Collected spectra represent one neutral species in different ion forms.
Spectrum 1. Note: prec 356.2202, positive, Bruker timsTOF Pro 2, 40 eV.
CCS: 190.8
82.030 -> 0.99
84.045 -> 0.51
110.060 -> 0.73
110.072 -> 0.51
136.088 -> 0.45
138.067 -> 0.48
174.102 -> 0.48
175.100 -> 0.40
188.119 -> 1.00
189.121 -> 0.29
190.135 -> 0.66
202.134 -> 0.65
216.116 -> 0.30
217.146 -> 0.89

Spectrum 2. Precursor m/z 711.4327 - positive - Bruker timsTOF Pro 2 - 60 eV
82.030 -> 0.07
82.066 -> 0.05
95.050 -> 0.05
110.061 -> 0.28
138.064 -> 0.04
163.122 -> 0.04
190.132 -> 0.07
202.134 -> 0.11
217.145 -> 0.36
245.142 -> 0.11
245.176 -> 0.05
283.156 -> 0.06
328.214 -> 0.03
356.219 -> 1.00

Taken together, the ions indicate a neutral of 355.2129 from 356.2202 as [M+H]+, 355.2127 from 711.4327 as [2M+H]+.
Chemical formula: C18H25N7O. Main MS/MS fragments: from the [2M+H]+ precursor, 356.219 C18H26N7O+; 245.142 C13H17N4O+; 217.145 C12H17N4+; 202.134 C12H16N3+; 110.061 C6H8NO+. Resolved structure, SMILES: c1(C(=O)N2CC(c3nc(C4CC4)n[nH]3)C(C3CC3)C2)c(C)nnn1CC.
